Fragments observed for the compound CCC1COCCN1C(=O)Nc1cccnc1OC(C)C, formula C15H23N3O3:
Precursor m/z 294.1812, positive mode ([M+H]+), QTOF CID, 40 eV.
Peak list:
STRONG [over 30%]: 137.0352. MEDIUM [5 to 30%]: 109.0402	116.1076	119.0246. WEAK [up to 5%]: 70.0296	81.0455	88.0402	91.0296.
CCS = 172.5
